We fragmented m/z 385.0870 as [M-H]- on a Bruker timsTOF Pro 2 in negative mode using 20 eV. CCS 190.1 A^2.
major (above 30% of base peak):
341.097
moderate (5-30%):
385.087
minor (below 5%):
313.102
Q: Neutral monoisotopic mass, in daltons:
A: 386.0936
Q: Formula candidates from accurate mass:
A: C19H18N2O5S (+1.6 ppm), C9H17ClF2N10OS (-5.5 ppm), C12H20F5O6P (+6.5 ppm); 178 CHNOPSFCl formulas within 10 ppm
Q: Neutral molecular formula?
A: C19H18N2O5S
Q: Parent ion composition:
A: C19H17N2O5S-
Q: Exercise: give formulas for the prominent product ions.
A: 341.097 C18H17N2O3S-
Q: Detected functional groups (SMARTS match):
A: carboxylic acid, amide, lactam, methoxy, thioether, benzene ring
Q: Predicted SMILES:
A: COc1ccc(CNC(=O)c2ccc3c(c2)NC(=O)C(C)S3)cc1C(=O)O
